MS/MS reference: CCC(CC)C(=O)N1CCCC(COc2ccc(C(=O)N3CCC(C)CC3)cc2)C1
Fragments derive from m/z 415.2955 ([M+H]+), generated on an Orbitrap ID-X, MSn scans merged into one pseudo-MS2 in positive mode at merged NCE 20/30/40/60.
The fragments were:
{(41.039,12) (43.054,22) (44.049,26) (55.054,3) (65.038,2) (69.070,3) (71.085,59) (98.096,100) (99.080,7) (100.112,6) (121.028,23) (196.169,56) (218.118,13) (220.133,21) (236.128,16) (316.191,8) (317.222,42) (334.201,10) (415.296,43)}
